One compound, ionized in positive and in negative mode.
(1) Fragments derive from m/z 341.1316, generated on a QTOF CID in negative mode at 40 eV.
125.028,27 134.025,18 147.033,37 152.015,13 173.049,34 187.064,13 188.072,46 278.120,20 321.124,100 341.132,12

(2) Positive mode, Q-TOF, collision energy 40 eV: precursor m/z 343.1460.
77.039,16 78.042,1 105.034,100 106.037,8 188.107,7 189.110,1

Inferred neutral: 342.1389 from 341.1316 as [M-H]-, 342.1387 from 343.1460 as [M+H]+
1. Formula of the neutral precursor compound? C19H19FN2O3
2. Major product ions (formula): from the [M+H]+ precursor, 188.107 C12H14NO+; 105.034 C7H5O+; 77.039 C6H5+
3. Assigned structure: O=C(Nc1ccc(O)cc1F)C1CCCN(C(=O)c2ccccc2)C1
